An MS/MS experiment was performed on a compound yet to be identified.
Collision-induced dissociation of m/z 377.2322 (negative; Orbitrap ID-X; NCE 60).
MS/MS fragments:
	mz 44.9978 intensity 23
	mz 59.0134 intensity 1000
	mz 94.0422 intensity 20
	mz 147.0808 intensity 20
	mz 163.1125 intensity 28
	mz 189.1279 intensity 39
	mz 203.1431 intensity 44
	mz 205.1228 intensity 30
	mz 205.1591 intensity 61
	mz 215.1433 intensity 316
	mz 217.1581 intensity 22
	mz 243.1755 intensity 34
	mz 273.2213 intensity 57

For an [M-H]- ion, the uncharged species has mass 377.2322 + 1.0073 = 378.2395 Da.
Candidates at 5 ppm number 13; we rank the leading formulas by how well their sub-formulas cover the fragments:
C22H34O5 -3.0 ppm, 100%
C18H30N6O3 +4.1 ppm, 100%
C16H35N4O4P -0.3 ppm, 73%
C15H31FN6O4 +1.0 ppm, 73%
C20H33F3O3 +3.4 ppm, 69%
Rather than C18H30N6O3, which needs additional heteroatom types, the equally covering C22H34O5 is selected (-3.0 ppm, RDBE 6).
Formulas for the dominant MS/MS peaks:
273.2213 C19H29O-, loss of C3H4O4
243.1755 C17H23O-, loss of C5H10O4
215.1433 C15H19O-, loss of C7H14O4
205.1591 C14H21O-, loss of C8H12O4
205.1228 C13H17O2-, loss of C9H16O3
203.1431 C14H19O-, loss of C8H14O4
189.1279 C13H17O-, loss of C9H16O4
59.0134 C2H3O2-, loss of C20H30O3; acetate or sugar cross-ring ion
Everything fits CC(=O)OC1C(=O)C(C)=C(CCC(C)CC(=O)O)C2(C)CCCC(C)(C)C12, a C22H34O5 molecule.
Chemical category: Diterpenoids
